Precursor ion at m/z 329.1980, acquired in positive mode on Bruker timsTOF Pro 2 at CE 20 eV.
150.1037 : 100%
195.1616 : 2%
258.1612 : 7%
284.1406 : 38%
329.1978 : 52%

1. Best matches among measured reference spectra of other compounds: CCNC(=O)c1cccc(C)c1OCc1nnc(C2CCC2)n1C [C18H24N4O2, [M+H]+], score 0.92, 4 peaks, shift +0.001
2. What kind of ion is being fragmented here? [M+H]+
3. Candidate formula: C18H24N4O2
4. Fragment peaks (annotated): 284.1406 C16H18N3O2+, 258.1612 C15H20N3O+, 150.1037 C8H12N3+
5. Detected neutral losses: C2H7N (dimethylamine or ethylamine) to 284.1406
6. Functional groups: amide; benzene ring
7. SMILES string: CCNC(=O)c1cccc(C)c1OCc1nnc2n1CCCCC2
